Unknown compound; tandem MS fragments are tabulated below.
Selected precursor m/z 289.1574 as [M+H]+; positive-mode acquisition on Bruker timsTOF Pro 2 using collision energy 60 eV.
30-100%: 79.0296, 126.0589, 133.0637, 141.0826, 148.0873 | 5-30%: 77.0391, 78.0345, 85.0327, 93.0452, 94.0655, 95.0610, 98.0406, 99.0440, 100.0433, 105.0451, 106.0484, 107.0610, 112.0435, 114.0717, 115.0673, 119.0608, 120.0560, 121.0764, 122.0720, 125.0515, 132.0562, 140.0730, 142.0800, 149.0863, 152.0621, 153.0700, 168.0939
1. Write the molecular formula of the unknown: C14H17FN6
2. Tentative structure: CCc1ncnc(N2CCN(c3cnccn3)CC2)c1F
3. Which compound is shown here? 4-ethyl-5-fluoro-6-[4-(pyrazin-2-yl)piperazin-1-yl]pyrimidine
